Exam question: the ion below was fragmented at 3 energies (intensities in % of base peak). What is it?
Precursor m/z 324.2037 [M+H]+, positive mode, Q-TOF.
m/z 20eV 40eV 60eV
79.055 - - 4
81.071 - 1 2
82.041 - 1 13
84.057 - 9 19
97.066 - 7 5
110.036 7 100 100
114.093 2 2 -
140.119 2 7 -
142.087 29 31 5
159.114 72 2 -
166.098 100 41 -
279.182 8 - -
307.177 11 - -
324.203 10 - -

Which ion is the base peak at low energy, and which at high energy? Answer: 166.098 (C8H12N3O+) and 110.036 (C4H4N3O+), respectively.
{"fragments": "307.177 C15H23N4O3+, 166.098 C8H12N3O+, 159.114 C7H15N2O2+, 142.087 C7H12NO2+, 110.036 C4H4N3O+, 84.057 C3H6N3+, 82.041 C3H4N3+", "formula": "C15H25N5O3", "name": "4-[({[1-(2-methylpropyl)-1H-pyrazol-5-yl]carbamoyl}amino)methyl]oxane-4-carboxamide", "smiles": "O=C(N)C1(CNC(=O)Nc2ccnn2CC(C)C)CCOCC1"}
